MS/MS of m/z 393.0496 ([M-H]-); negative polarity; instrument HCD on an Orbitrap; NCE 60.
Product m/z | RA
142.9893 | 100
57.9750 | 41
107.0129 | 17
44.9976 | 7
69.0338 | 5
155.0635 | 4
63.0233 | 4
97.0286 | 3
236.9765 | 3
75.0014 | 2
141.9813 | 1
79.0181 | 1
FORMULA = C18H19ClN2O2S2
SMILES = CC1(C)CC2(CC(c3cccs3)c3cc(Cl)c(O)cc3O2)NC(=S)N1
